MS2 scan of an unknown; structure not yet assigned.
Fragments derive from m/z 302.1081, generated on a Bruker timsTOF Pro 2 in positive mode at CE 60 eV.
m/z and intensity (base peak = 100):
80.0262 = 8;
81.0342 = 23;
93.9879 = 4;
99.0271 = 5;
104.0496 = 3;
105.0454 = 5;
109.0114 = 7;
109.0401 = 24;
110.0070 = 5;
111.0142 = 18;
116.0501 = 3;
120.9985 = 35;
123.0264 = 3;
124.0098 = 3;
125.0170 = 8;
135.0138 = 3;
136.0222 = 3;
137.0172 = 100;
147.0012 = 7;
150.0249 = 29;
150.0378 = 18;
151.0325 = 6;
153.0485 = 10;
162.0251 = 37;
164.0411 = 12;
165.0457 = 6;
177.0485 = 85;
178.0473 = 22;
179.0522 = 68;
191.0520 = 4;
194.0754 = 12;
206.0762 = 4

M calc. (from [M+H]+): 302.1081 - 1.0073 = 301.1008 Da
Elemental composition C14H15N5OS (+3.6 ppm, RDBE 10), picked from 38 formulas within 10 ppm.
Peak-by-peak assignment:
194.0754 C9H12N3S+, loss of C5H4N2O
177.0485 C9H9N2S+, loss of C5H7N3O
164.0411 C8H8N2S+, loss of C6H8N3O
162.0251 C8H6N2S+, loss of C6H10N3O
150.0249 C7H6N2S+, loss of C7H10N3O
147.0012 C7H3N2S+, loss of C7H13N3O
109.0401 C5H5N2O+, loss of C9H11N3S
Assigned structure CCc1cc2c(NCc3ccc(=O)[nH]n3)nc(C)nc2s1; molecular formula C14H15N5OS.
